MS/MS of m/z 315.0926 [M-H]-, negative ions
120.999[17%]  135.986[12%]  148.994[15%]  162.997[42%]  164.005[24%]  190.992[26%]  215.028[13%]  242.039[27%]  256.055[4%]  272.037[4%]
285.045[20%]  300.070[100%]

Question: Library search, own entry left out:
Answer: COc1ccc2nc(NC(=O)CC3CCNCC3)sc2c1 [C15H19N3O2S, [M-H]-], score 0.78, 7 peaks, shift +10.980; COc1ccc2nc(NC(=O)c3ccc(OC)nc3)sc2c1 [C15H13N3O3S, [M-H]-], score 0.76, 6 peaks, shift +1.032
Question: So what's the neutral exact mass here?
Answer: 316.0994
Question: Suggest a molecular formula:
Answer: C15H16N4O2S
Question: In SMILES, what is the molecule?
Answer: CCn1nc(C)cc1C(=O)Nc1nc2ccc(OC)cc2s1
Question: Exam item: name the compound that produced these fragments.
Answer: 1-ethyl-N-(6-methoxy-1,3-benzothiazol-2-yl)-3-methyl-1H-pyrazole-5-carboxamide
Question: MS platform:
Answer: Bruker timsTOF Pro 2
Question: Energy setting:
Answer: 40 eV
Question: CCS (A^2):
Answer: 179.0
